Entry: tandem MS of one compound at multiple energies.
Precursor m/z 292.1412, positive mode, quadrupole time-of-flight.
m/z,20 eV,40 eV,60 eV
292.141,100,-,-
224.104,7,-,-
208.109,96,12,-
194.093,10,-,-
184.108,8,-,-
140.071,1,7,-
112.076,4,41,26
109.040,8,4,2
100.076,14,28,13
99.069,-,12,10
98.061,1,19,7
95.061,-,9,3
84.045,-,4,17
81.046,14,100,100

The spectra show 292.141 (C13H18N5O3+) as the strongest signal at low energy, with 81.046 (C4H5N2+) taking its place at high energy.
adduct	[M+H]+
fragments	208.109 C10H14N3O2+; 112.076 C6H10NO+; 100.076 C5H10NO+; 98.061 C5H8NO+; 84.045 C4H6NO+; 81.046 C4H5N2+
formula	C13H17N5O3
smiles	C1(c2nc(C)no2)C(C)OCCN1C(=O)Cn1cccn1
